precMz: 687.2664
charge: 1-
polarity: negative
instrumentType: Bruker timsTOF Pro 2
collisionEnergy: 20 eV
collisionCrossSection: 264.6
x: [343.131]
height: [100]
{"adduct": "[2M-H]-", "formula": "C18H20N2O5", "rdbe": "10"}
